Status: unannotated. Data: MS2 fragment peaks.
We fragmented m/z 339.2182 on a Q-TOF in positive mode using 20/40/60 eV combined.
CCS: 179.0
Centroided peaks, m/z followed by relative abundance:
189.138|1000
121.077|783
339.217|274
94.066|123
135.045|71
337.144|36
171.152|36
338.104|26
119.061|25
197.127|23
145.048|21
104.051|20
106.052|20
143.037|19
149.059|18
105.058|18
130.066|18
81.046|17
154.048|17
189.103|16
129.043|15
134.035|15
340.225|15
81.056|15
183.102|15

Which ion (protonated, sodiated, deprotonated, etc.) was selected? [M+H]+. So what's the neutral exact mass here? 338.2107. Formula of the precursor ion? C20H27N4O+. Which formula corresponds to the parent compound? C20H26N4O. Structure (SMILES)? c12nn(C3CCCC3)cc1CCCC2NC(=O)CCc1cccnc1.
